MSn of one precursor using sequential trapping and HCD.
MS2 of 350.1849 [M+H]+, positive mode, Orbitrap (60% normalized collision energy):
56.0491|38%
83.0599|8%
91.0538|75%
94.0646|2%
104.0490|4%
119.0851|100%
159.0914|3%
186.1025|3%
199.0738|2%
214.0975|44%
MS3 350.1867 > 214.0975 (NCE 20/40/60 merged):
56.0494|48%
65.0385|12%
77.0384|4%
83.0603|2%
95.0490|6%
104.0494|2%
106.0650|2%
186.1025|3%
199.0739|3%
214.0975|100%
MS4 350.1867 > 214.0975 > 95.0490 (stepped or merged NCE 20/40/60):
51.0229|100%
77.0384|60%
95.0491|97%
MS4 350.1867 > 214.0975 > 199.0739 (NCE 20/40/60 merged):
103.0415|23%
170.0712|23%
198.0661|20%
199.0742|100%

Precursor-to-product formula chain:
C21H24N3O2+ -(C9H12O)-> C12H12N3O+ -(CH3)-> C11H9N3O+
{"formula": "C21H23N3O2", "smiles": "Cc1c(NC(=O)C(C)(C)c2ccccc2)c(=O)n(-c2ccccc2)n1C"}
